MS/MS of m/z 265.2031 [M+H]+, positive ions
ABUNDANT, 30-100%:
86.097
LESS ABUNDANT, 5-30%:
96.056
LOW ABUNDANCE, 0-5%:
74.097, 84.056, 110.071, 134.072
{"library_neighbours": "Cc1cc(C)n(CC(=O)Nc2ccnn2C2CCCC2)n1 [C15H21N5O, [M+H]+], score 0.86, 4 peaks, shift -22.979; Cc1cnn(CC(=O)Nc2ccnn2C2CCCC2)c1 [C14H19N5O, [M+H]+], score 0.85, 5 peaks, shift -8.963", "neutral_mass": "264.1950", "formula": "C14H24N4O", "fragments": "96.056 C4H6N3+, 86.097 C5H12N+", "smiles": "CCN(CC)CC(=O)Nc1cc(C2CCCC2)[nH]n1", "name": "N-(5-cyclopentyl-1H-pyrazol-3-yl)-2-(diethylamino)acetamide", "instrument": "Bruker timsTOF Pro 2", "collision_energy": "60 eV", "ccs": "170.3"}
